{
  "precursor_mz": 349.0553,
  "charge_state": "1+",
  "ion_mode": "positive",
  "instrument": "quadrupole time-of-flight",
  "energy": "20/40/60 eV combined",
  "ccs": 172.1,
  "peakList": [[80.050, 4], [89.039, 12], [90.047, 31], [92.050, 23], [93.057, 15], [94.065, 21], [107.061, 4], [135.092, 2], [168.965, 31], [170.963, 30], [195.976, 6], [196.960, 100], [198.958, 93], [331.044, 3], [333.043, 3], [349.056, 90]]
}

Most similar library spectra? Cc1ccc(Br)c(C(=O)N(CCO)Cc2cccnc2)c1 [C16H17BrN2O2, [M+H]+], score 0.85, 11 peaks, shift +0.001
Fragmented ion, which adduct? [M+H]+
Calc. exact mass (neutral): 348.0473
What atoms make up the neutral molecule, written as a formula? C16H17BrN2O2
Write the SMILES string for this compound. Cc1ccc(C(=O)N(CCO)Cc2cccnc2)c(Br)c1
